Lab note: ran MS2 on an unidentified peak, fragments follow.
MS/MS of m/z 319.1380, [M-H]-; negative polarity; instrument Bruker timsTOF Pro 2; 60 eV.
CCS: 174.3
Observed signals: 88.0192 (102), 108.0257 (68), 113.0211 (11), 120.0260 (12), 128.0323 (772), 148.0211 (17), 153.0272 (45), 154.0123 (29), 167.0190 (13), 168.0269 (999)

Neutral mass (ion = [M-H]-): 319.1380 + 1.0073 = 320.1453 Da.
Formula: C16H18F2N4O, +1.3 ppm, RDBE 9 (one of 38 candidates at 10 ppm).
Observed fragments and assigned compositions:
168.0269 C8H4F2NO-, loss of C8H13N3
153.0272 C7H3F2N2-, loss of C9H14N2O
128.0323 C6H4F2N-, loss of C10H13N3O
108.0257 C6H3FN-, loss of C10H14FN3O
88.0192 C6H2N-, loss of C10H15F2N3O
With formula C16H18F2N4O, the structure that explains the spectrum is Cn1nccc1C1CCCN1CC(=O)Nc1ccc(F)c(F)c1.
